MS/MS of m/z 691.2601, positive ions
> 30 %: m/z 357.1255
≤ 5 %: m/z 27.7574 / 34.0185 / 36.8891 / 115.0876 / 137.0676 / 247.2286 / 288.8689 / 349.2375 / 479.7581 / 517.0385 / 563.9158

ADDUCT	[2M+Na]+
NEUTRAL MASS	334.1351
FORMULA	C17H22N2O3S
SMILES	c1ccc(CNS(=O)(=O)c2cc(C(C)C)c(C)cc2OC)nc1
NAME	2-methoxy-4-methyl-5-(propan-2-yl)-N-[(pyridin-2-yl)methyl]benzene-1-sulfonamide
INSTRUMENT	Bruker timsTOF Pro 2
COLLISION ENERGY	stepped 20/40/60 eV
CCS	267.2
